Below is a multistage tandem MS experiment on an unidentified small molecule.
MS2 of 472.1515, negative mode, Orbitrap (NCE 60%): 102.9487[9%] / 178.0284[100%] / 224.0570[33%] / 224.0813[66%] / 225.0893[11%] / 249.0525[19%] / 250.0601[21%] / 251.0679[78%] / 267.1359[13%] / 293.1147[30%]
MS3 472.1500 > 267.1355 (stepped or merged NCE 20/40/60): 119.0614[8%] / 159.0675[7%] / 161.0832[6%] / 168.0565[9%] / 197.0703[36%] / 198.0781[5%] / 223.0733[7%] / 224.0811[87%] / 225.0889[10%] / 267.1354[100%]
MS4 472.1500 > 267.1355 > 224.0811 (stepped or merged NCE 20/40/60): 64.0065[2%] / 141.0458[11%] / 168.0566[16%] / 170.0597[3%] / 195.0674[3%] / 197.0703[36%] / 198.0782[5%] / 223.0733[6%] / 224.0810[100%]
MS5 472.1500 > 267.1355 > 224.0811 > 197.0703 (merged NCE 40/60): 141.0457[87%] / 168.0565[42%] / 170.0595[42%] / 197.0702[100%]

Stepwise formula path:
C22H18F4N7O- -(C8H3F4NO)-> C14H15N6- -(C3H7)-> C11H8N6- -(CHN)-> C10H7N5-
Note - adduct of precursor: [M-H]-. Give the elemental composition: C22H19F4N7O. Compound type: Organoheterocyclic compounds > Azoles > Pyrazoles. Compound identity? AD80. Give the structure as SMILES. CC(C)n1nc(-c2ccc(NC(=O)Nc3cc(C(F)(F)F)ccc3F)cc2)c2c(N)ncnc21.
